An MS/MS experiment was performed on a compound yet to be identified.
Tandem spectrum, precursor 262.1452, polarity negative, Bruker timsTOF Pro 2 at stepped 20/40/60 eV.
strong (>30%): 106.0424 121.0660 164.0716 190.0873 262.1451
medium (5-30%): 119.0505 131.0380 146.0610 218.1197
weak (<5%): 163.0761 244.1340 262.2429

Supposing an [M-H]- ion, M works out to 262.1452 + 1.0073 = 263.1525 Da.
Searched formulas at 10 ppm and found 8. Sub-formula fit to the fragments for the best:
C15H21NO3 +1.3 ppm, 100%
C8H21N7OS -1.3 ppm, 82%
C10H22ClN5O +4.5 ppm, 69%
C9H22N5O2P +5.2 ppm, 58%
C8H18FN7O2 +7.1 ppm, 95%
Top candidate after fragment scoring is C15H21NO3 at +1.3 ppm with RDBE 6.
Fragment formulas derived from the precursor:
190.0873 C11H12NO2-, loss of C4H8O
164.0716 C9H10NO2-, loss of C6H10O
146.0610 C9H8NO-, loss of C6H12O2
121.0660 C8H9O-, loss of C7H11NO2
106.0424 C7H6O-, loss of C8H14NO2
Assigned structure CCc1ccc(C(=O)NC2CC(O)C2(C)C)c(O)c1; molecular formula C15H21NO3.
